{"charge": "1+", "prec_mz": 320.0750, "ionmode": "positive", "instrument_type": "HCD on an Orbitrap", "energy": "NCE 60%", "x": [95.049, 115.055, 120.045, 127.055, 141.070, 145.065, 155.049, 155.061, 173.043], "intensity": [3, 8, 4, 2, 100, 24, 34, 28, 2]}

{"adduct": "[M+H]+", "formula": "C19H13NO2S", "smiles": "O=C(CSc1nc2ccccc2o1)c1ccc2ccccc2c1", "name": "2-[(Benzoxazole-2-ylthio)acetyl]naphthalene"}
